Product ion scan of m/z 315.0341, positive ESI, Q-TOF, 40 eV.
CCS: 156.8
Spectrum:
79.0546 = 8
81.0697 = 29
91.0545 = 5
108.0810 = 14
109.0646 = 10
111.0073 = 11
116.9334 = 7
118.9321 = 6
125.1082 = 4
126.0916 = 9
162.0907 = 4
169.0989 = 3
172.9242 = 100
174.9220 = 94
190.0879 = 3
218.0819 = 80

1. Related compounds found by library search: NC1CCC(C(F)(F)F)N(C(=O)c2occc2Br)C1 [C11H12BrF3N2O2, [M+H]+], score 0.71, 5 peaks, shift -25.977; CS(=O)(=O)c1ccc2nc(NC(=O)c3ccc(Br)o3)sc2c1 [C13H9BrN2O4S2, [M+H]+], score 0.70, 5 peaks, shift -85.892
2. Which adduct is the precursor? [M+H]+
3. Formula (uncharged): C12H15BrN2O3
4. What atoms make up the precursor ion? C12H16BrN2O3+
5. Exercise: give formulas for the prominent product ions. 218.0819 C12H12NO3+; 172.9242 C5H2BrO2+; 81.0697 C6H9+
6. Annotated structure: CC1CCC(C(N)=O)CN1C(=O)c1ccc(Br)o1
